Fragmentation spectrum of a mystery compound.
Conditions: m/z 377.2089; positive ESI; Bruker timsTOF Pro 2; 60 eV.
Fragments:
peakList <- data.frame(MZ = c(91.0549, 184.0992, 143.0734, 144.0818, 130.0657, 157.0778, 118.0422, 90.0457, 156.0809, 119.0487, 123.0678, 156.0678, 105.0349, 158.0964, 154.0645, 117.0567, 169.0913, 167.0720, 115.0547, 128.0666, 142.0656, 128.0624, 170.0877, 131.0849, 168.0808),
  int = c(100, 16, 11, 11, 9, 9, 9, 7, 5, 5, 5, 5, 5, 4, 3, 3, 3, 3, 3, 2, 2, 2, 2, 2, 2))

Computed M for [M+H]+: 377.2089 - 1.0073 = 376.2016
Formula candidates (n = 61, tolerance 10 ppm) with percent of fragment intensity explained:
C21H24N6O +1.2 ppm, 97%
C18H25FN6O2 -1.8 ppm, 98%
C20H29ClN4O -3.6 ppm, 98%
C20H28N2O5 +4.8 ppm, 97%
Tied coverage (C21H24N6O / C18H25FN6O2). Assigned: C21H24N6O | +1.2 ppm | RDBE 13
Identify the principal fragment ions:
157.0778 C10H9N2+, loss of C11H16N4O
144.0818 C10H10N+, loss of C11H15N5O
143.0734 C10H9N+, loss of C11H16N5O
130.0657 C9H8N+, loss of C12H17N5O
91.0549 C7H7+, loss of C14H18N6O; benzyl/tropylium
Which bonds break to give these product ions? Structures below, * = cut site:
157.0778 *c1ccc(Cn2cccn2)cc1
91.0549 *Cc1ccc(*)cc1
Verdict: CC1CC(n2nnc3c2CN(C(=O)c2ccc(Cn4cccn4)cc2)CC3)C1 (formula C21H24N6O).
